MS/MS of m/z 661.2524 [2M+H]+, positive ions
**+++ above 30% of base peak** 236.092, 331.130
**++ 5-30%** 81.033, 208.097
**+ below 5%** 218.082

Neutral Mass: 330.1216
Formula: C17H18N2O5
Groups: carboxylic acid; amide; pyridine; piperidine; furan
Smiles: O=C(O)C1CCCN(C(=O)c2ccc(Cn3ccccc3=O)o2)C1
Instrument: Bruker timsTOF Pro 2
Collision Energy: stepped 20/40/60 eV
Ccs: 235.9
